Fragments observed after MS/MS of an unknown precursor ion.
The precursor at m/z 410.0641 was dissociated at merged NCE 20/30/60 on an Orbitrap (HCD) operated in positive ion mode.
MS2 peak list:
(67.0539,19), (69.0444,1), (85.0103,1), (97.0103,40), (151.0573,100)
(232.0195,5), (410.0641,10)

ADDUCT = [M+H]+
PRECURSOR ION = C19H21ClNO3S2+
FORMULA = C19H20ClNO3S2
GROUPS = amide, benzene ring, thiophene, aryl chloride
SMILES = O=C(N1CC(S(=O)(=O)c2ccc(Cl)cc2)C1)C1(c2cccs2)CCCC1
